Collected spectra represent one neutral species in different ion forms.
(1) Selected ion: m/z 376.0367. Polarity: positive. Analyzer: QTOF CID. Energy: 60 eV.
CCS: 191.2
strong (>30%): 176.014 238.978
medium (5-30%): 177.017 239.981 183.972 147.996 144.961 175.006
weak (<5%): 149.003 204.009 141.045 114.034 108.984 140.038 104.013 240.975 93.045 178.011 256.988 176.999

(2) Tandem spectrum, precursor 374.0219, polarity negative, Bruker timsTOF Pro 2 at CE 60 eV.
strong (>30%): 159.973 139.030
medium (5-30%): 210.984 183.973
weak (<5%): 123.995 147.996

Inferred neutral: 375.0294 from 376.0367 as [M+H]+, 375.0292 from 374.0219 as [M-H]-
Chemical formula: C16H11Cl2N5O2
Write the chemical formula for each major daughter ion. from the [M+H]+ precursor, 238.978 C10H5Cl2N2O+, 175.006 C9H4ClN2+, 144.961 C6H3Cl2+, 141.045 C9H5N2+
Any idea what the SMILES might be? NC(=O)c1cccc(NC(=O)c2ccn(-c3ccc(Cl)c(Cl)c3)n2)n1
